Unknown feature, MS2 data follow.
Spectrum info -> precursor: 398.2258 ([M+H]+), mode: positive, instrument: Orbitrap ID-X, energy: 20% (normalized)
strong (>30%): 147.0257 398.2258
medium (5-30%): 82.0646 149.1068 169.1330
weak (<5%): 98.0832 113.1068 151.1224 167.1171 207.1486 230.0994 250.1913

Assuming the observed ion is [M+H]+, M is 398.2258 - 1.0073 = 397.2185 Da.
Accurate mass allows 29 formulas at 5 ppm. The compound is C23H31N3OS (-0.7 ppm, 10 rings plus double bonds).
Main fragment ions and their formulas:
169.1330 C9H17N2O+, loss of C14H15NS
151.1224 C9H15N2+, loss of C14H17NOS
149.1068 C9H13N2+, loss of C14H19NOS
147.0257 C9H7S+, loss of C14H25N3O
82.0646 C5H8N+, loss of C18H24N2OS
Annotated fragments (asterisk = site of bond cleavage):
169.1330 *OCC#CCN1CCN(C)CC1
151.1224 *CC#CCN1CCN(C)CC1
149.1068 *CC#CCN1CCN(C)CC1
147.0257 *Cc1csc2ccccc12
Taken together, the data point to CN1CCN(CC#CCOC2CCN(Cc3csc4ccccc34)CC2)CC1 (C23H31N3OS).
